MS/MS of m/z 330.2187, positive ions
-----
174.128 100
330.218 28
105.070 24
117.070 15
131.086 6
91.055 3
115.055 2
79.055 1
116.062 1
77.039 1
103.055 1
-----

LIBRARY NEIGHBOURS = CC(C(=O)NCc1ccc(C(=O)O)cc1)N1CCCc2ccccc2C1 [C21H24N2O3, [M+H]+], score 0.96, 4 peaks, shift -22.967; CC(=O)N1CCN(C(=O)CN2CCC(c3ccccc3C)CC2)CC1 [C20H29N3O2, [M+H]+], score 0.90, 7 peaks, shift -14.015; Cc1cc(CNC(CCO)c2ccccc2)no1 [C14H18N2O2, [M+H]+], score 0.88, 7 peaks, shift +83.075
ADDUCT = [M+H]+
FORMULA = C19H27N3O2
FRAGMENTS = 174.128 C12H16N+; 131.086 C10H11+; 117.070 C9H9+; 105.070 C8H9+
SMILES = CC(C(=O)N1CCCC(C(N)=O)C1)N1CCCc2ccccc2C1
INSTRUMENT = Bruker timsTOF Pro 2
COLLISION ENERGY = 20/40/60 eV combined
